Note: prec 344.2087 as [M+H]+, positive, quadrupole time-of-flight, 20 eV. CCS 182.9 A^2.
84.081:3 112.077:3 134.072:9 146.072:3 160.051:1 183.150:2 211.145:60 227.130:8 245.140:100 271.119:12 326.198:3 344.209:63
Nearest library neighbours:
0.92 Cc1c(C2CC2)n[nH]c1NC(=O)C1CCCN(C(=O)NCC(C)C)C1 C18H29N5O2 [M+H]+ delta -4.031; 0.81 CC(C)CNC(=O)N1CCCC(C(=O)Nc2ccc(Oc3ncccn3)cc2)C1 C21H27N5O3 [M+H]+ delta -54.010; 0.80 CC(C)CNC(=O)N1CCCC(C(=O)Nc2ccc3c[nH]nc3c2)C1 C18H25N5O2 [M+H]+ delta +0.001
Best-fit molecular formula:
C18H25N5O2
Precursor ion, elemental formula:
C18H26N5O2+
Top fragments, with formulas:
271.119 C14H15N4O2+; 245.140 C13H17N4O+; 211.145 C11H19N2O2+
Please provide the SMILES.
c1(NC(=O)C2CCCN(C(=O)NCC(C)C)C2)cccc2[nH]cnc12
